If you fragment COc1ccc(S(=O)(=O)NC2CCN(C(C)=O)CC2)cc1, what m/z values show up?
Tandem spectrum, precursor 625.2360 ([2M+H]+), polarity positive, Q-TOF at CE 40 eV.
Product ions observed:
strong (>30%): 126.092
medium (5-30%): 84.081 171.011 271.111
weak (<5%): 125.109
CCS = 236.3
